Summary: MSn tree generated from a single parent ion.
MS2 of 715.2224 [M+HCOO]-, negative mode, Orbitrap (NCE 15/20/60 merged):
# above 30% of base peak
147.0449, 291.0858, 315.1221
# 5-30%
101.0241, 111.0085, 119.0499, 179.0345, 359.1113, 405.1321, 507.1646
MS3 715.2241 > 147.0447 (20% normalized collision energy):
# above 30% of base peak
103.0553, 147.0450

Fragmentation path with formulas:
C35H39O16- -(C26H32O14)-> C9H7O2-
Formula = C34H38O14
Smiles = COC(=O)C1=COC(OC2OC(CO)C(O)C(O)C2O)C(=CCOC(=O)C=Cc2ccccc2)C1CC(=O)OCCc1ccc(O)cc1
